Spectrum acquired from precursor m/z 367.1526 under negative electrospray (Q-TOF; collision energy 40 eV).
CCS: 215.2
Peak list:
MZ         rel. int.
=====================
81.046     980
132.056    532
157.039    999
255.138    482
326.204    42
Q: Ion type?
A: [M-H]-
Q: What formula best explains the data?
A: C18H20N6O3
Q: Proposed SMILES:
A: Cc1cc(C(=O)Nc2cccc(-n3cc(C(=O)O)nn3)c2)nn1C(C)(C)C
Q: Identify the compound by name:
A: 1-[3-(1-tert-butyl-5-methyl-1H-pyrazole-3-amido)phenyl]-1H-1,2,3-triazole-4-carboxylic acid
